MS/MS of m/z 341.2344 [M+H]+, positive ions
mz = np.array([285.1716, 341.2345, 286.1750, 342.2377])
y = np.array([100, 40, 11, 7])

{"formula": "C20H28N4O", "neutral_losses": "C4H8 (butene) to 285.1716", "groups": "amide; benzene ring; piperidine", "smiles": "CC1(C)CCN(C(=O)c2ncn(C(C)(C)C)n2)CC1c1ccccc1", "instrument": "Bruker timsTOF Pro 2", "collision_energy": "20 eV", "ccs": "182.3"}
